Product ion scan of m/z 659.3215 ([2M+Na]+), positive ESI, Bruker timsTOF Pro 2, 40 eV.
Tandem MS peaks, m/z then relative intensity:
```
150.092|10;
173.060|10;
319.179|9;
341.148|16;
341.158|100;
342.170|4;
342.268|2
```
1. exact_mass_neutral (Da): 318.1667
2. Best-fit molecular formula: C14H21F3N4O
3. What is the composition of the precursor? C28H42F6N8NaO2+
